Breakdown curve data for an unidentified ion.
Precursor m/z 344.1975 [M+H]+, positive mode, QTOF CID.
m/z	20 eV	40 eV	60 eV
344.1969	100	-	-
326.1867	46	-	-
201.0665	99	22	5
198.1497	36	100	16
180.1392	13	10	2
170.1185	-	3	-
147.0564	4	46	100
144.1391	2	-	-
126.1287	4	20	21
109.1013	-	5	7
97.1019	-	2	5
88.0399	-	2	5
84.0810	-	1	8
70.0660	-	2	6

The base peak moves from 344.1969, C19H26N3O3+, at the lowest energy to 147.0564, C8H7N2O+, at the highest.
What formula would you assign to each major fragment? 326.1867 C19H24N3O2+; 201.0665 C11H9N2O2+; 198.1497 C11H20NO2+; 180.1392 C11H18NO+; 147.0564 C8H7N2O+; 126.1287 C8H16N+
Which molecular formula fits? C19H25N3O3
Propose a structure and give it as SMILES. CC(C)C1(O)CCN(C(=O)CCn2cnc3ccccc3c2=O)CC1
